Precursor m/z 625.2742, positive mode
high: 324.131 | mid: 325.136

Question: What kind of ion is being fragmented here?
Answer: [2M+Na]+
Question: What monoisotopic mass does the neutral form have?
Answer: 301.1426
Question: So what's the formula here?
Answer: C16H19N3O3
Question: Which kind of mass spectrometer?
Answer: Bruker timsTOF Pro 2
Question: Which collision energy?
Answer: 40 eV
Question: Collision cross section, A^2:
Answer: 270.1
